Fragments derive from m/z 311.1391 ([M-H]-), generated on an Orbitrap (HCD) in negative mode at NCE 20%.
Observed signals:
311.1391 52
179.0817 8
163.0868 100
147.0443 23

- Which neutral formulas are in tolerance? C10H24N4O5S (-1.2 ppm), C18H20N2O3 (-3.3 ppm), C10H22ClFN6O2 (-4.2 ppm); 18 CHNOPSFCl formulas within 5 ppm
- Elemental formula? C18H20N2O3
- Precursor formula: C18H19N2O3-
- Product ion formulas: 179.0817 C9H11N2O2-, 163.0868 C9H11N2O-, 147.0443 C9H7O2-
- Loss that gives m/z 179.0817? C9H8O
- Predicted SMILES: COc1ccc(CC(=O)NNC(=O)CCc2ccccc2)cc1
